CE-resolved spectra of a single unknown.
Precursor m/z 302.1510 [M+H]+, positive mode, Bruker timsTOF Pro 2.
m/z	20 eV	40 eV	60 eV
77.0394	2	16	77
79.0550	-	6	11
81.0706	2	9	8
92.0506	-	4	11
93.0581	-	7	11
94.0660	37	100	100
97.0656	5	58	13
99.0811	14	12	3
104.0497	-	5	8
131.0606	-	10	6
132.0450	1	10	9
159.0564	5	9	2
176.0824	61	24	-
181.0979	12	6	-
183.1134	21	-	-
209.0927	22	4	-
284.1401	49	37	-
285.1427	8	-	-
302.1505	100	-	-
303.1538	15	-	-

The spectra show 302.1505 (C16H20N3O3+) as the strongest signal at low energy, with 94.0660 (C6H8N+) taking its place at high energy.
formula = C16H19N3O3
smiles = CC1COCCC1c1nc(CC(=O)Nc2ccccc2)no1
name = 2-[5-(3-methyloxan-4-yl)-1,2,4-oxadiazol-3-yl]-N-phenylacetamide
